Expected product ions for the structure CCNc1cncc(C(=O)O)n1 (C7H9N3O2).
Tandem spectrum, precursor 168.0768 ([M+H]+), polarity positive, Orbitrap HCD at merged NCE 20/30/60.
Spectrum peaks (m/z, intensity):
mz 56.049 ab 108, mz 67.029 ab 550, mz 94.040 ab 52 annotation C4H4N3+, mz 95.060 ab 349, mz 122.071 ab 101 annotation C6H8N3+, mz 140.082 ab 999 annotation C6H10N3O+, mz 168.077 ab 215 annotation C7H10N3O2+
